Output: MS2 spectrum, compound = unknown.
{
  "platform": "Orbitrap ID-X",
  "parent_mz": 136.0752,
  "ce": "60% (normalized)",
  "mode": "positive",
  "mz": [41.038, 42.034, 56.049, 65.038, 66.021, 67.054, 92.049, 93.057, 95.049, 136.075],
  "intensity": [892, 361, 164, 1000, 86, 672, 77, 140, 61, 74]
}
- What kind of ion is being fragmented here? [M+H-H2O]+
- Calculate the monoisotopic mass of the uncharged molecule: 153.0790
- Peak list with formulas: 93.057 C6H7N+, 92.049 C6H6N+
- Name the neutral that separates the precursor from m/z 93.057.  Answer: C2H3O
- Best-fit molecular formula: C8H11NO2
- What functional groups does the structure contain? carboxylic acid
- Propose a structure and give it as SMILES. Cc1cc(C(=O)O)c(C)n1C
